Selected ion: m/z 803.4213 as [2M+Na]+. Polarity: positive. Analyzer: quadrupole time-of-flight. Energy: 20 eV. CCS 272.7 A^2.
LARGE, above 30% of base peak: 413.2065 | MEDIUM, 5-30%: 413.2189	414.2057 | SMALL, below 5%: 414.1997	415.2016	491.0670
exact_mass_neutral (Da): 390.2168. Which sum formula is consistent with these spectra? C22H26N6O. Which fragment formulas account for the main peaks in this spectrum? 413.2065 C22H26N6NaO+.
